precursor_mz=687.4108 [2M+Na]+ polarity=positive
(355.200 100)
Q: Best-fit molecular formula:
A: C19H28N2O3
Q: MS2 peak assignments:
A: 355.200 C19H28N2NaO3+
Q: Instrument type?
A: Bruker timsTOF Pro 2
Q: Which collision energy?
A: 40 eV
Q: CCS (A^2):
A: 256.4
